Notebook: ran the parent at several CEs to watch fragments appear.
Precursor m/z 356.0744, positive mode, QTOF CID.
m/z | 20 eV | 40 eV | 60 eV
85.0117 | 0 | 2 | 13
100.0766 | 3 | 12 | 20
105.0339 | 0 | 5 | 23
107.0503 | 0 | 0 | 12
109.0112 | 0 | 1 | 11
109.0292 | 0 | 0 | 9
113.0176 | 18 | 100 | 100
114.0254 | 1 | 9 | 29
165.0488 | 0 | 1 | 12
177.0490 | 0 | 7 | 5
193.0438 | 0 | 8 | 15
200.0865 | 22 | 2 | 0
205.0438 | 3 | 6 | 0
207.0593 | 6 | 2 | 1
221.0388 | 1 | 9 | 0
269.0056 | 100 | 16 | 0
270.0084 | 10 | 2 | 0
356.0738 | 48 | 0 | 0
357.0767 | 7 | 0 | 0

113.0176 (C4H5N2S+) becomes the base peak at high energy, while 269.0056 (C10H9N2O3S2+) holds that role at low energy.
Adduct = [M+H]+
Fragments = 269.0056 C10H9N2O3S2+; 193.0438 C9H9N2OS+; 165.0488 C8H9N2S+; 114.0254 C4H6N2S+; 113.0176 C4H5N2S+; 107.0503 C7H7O+; 105.0339 C7H5O+
Formula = C14H17N3O4S2
Smiles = Cc1nnc(COc2ccccc2S(=O)(=O)N2CC(CO)C2)s1
